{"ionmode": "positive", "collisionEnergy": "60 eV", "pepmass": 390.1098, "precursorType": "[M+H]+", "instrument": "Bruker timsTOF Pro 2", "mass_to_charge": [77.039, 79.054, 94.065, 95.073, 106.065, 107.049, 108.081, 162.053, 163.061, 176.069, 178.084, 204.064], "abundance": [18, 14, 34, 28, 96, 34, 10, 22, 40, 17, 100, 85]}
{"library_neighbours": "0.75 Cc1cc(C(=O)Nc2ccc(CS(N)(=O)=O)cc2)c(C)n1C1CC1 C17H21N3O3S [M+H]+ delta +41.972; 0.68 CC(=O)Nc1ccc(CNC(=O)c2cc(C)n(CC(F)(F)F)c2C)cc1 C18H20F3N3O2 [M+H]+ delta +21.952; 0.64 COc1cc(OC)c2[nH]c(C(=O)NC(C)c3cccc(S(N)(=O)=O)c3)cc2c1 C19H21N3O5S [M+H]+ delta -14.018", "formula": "C16H18F3N3O3S", "diagnostic_ions": "77.039 = phenyl", "name": "2,5-dimethyl-N-[(4-sulfamoylphenyl)methyl]-1-(2,2,2-trifluoroethyl)-1H-pyrrole-3-carboxamide", "smiles": "Cc1cc(C(=O)NCc2ccc(S(N)(=O)=O)cc2)c(C)n1CC(F)(F)F"}
